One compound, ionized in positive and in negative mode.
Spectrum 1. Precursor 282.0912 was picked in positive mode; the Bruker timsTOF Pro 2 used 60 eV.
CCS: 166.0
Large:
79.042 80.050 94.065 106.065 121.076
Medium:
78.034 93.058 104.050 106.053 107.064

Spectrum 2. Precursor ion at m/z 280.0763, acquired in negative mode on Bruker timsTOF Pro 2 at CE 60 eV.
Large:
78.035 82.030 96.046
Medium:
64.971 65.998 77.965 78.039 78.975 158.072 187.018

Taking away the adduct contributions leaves 281.0839 from 282.0912 as [M+H]+; 281.0836 from 280.0763 as [M-H]-.
Molecular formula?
C12H15N3O3S
Assign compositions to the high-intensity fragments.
from the [M-H]- precursor, 96.046 C5H6NO-; 82.030 C4H4NO-; 78.035 C5H4N-; 77.965 NO2S-; 64.971 HO2S-
SMILES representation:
Cc1noc(C)c1S(=O)(=O)NC(C)c1ccncc1
Name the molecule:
3,5-dimethyl-N-[1-(pyridin-4-yl)ethyl]-1,2-oxazole-4-sulfonamide
